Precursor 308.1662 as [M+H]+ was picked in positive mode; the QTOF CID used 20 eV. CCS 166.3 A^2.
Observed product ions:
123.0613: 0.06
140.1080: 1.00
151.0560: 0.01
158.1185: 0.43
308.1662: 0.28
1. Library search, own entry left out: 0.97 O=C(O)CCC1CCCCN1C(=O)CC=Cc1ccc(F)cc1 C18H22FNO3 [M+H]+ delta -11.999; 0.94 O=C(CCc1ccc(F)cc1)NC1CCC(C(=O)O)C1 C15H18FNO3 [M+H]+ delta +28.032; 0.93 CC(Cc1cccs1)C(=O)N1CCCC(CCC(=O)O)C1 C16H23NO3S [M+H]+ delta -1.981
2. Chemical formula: C17H22FNO3
3. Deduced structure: O=C(O)CCC1CCCCN1C(=O)CCc1ccccc1F
4. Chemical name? 3-{1-[3-(2-fluorophenyl)propanoyl]piperidin-2-yl}propanoic acid
